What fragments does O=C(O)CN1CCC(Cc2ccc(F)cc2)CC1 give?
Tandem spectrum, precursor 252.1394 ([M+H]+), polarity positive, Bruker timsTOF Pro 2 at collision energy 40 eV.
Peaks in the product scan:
strong (>30%): 109.045 [C7H6F+] 206.134 [C13H17FN+]
medium (5-30%): 70.065 [C4H8N+] 96.081 [C6H10N+] 135.061 [C9H8F+] 163.092 [C11H12F+]
weak (<5%): 82.065 [C5H8N+] 123.061 [C8H8F+] 147.061 [C10H8F+] 148.069 [C10H9F+] 149.077 [C10H10F+]
